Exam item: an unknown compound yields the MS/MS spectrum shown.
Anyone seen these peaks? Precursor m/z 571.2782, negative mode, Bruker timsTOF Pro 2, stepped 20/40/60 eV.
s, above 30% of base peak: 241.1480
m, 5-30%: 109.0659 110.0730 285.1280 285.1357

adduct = [2M-H]-
neutral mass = 286.1430
precursor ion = C30H35N8O4-
formula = C15H18N4O2
smiles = C(=O)(O)C1CN(C(C)c2nc(C)n[nH]2)Cc2ccccc21
